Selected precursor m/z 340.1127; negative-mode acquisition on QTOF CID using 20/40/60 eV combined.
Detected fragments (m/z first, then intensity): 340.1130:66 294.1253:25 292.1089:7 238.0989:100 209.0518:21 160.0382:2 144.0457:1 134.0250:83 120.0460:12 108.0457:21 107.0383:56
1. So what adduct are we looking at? [M-H]-
2. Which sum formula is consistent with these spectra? C18H19N3O2S
3. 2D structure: CSC(C)C(=O)Nc1cccc(OCc2cn3ccccc3n2)c1
4. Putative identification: N-[3-({imidazo[1,2-a]pyridin-2-yl}methoxy)phenyl]-2-(methylsulfanyl)propanamide
